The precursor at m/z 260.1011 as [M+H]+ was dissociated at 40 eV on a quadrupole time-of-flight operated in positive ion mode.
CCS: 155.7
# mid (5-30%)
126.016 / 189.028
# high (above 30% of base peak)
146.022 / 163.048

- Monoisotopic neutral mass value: 259.0932
- Which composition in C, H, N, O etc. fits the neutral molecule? C11H12F3N3O
- What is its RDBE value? 6
- SMILES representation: O=C(NCC1CC1)Nc1cc(C(F)(F)F)ccn1
